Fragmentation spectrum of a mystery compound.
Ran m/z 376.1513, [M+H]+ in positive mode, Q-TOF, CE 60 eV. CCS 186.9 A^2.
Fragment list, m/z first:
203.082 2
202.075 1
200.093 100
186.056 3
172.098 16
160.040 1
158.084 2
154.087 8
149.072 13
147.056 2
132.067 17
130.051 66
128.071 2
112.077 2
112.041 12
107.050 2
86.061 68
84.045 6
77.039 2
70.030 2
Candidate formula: C18H21N3O6. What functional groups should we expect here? carboxylic acid; amide; methoxy; benzene ring; morpholine. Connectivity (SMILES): C(=O)(CCCc1nc(-c2ccc(OC)cc2)no1)N1CCOC(C(=O)O)C1.
